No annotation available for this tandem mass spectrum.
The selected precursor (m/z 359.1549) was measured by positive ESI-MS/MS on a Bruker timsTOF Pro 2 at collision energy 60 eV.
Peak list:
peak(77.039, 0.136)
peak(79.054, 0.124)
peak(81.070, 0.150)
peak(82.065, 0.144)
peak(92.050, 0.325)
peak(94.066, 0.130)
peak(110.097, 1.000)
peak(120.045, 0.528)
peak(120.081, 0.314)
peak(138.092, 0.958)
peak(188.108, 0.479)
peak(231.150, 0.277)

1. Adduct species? [M+H]+
2. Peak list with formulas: 188.108 C12H14NO+, 138.092 C8H12NO+, 120.045 C7H6NO+, 110.097 C7H12N+, 92.050 C6H6N+
3. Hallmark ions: 77.039 = phenyl
4. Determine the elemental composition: C18H22N4O2S
5. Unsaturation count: 10
6. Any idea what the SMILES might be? CC(C(=O)Nc1nccs1)N1CCC(C(=O)Nc2ccccc2)CC1
